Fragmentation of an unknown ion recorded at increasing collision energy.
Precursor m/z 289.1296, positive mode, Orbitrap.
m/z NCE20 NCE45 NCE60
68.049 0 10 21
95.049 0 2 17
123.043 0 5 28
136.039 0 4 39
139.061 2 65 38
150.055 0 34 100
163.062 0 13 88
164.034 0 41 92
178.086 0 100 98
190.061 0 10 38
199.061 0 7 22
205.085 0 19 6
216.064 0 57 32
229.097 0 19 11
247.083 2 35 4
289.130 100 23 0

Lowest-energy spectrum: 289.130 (C14H17N4O3+) on top. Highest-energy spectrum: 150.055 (C8H8NO2+) on top.
Adduct: [M+H]+
Fragments: 247.083 C11H11N4O3+; 199.061 C10H7N4O+; 178.086 C10H12NO2+; 164.034 C8H6NO3+; 150.055 C8H8NO2+; 139.061 C5H7N4O+; 136.039 C7H6NO2+; 123.043 C7H7O2+
Formula: C14H16N4O3
Smiles: COc1ccc2c(c1)N(C(=O)c1cnnn1C)CC(C)O2
